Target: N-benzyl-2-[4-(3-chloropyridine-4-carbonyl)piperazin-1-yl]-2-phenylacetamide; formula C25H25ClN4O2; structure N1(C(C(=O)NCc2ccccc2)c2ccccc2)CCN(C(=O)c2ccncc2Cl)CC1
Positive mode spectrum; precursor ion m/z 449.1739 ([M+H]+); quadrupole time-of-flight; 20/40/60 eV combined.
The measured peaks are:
strong (>30%): 91.0544 [C7H7+] 139.9902 [C6H3ClNO+] 167.0859 196.1123 [C14H14N+] 209.0481 [C10H10ClN2O+] 314.1057 [C17H17ClN3O+] 449.1753 [C25H26ClN4O2+]
medium (5-30%): 106.0655 [C7H8N+] 118.0653 [C8H8N+] 152.0623 165.0704 210.0467 224.1071 [C15H14NO+]
